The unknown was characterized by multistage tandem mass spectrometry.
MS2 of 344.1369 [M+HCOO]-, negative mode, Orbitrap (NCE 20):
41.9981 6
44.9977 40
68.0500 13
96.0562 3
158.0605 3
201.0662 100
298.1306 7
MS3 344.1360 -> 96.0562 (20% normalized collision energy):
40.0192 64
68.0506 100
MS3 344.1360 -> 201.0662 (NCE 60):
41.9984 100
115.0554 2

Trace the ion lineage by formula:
C16H18N5O4- -(C12H12N2O4)-> C4H6N3-
C16H18N5O4- -(C5H9N3O2)-> C11H9N2O2-
FORMULA	C15H17N5O2
SMILES	n1(CC)nncc1C(=O)N1Cc2ccccc2CC1C(N)=O
